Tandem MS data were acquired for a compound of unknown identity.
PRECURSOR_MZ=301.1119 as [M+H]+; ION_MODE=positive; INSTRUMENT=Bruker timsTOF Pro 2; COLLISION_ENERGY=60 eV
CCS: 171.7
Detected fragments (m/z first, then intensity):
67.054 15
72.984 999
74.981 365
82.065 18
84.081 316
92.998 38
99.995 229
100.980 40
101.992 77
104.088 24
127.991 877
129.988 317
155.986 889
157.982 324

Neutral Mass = 300.1041
Precursor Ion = C14H19ClFN2O2+
Fragments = 155.986 C6H3ClNO2+, 84.081 C5H10N+
Diagnostic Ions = 84.081 = tetrahydropyridinium (piperidine type)
Formula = C14H18ClFN2O2
Rdbe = 6
Groups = amide, pyridine, piperidine, aryl chloride
Smiles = CC(C)Oc1ncc(C(=O)N2CCCC(F)C2)cc1Cl
Name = 3-chloro-5-(3-fluoropiperidine-1-carbonyl)-2-(propan-2-yloxy)pyridine
